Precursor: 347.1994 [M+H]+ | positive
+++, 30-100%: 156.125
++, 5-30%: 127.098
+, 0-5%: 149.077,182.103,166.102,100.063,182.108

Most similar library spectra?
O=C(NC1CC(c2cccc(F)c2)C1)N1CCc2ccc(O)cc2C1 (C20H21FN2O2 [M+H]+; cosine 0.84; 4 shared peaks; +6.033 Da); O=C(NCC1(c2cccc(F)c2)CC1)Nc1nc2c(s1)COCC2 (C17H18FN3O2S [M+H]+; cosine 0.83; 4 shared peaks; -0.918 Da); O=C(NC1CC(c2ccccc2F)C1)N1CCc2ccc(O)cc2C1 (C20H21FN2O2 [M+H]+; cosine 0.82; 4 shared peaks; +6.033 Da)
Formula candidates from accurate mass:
C19H26F4O (+0.4 ppm), C17H23FN6O (+1.1 ppm), C17H31O5P (+3.5 ppm); 37 CHNOPSFCl formulas within 10 ppm
Composition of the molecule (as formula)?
C17H23FN6O
What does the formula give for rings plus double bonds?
9
Structure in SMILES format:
N(CC1(c2cccc(F)c2)CC1)C(=O)NCc1nnnn1CCCC
Instrument:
Bruker timsTOF Pro 2
Energy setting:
20 eV
CCS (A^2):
178.2
